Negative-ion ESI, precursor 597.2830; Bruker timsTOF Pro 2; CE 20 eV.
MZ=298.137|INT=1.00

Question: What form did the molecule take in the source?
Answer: [2M-H]-
Question: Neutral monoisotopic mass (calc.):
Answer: 299.1445
Question: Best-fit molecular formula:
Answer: C14H19F2N3O2
Question: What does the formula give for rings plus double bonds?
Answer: 6
